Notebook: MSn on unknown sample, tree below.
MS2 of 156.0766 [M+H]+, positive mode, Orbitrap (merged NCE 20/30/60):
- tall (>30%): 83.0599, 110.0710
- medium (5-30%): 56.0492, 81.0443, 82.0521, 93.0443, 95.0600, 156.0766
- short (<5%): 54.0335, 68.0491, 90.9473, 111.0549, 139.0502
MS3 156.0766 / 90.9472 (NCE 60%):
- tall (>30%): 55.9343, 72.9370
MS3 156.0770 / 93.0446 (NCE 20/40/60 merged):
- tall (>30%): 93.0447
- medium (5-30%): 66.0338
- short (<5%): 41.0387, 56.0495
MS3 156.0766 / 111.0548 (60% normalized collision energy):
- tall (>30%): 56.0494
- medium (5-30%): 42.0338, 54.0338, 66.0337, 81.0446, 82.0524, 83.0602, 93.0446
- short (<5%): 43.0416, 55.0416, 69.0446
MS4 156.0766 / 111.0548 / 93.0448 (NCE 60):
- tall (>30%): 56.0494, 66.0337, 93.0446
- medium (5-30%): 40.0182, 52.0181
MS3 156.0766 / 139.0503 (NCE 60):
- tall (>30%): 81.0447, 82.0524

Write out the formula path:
C6H10N3O2+, minus CH5NO2 gives C5H5N2+
C6H10N3O2+, minus CH3NO gives C5H7N2O+, minus H2O gives C5H5N2+
C6H10N3O2+, minus H3N gives C6H7N2O2+
Question: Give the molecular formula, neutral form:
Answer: C6H9N3O2
Question: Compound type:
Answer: Organic acids and derivatives > Carboxylic acids and derivatives > Amino acids, peptides, and analogues
Question: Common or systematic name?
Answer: L-histidine
Question: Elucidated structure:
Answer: NC(Cc1cnc[nH]1)C(=O)O
Question: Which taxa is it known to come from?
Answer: Caenorhabditis elegans, Phaseolus vulgaris, Trigonella foenum-graecum and 13 more
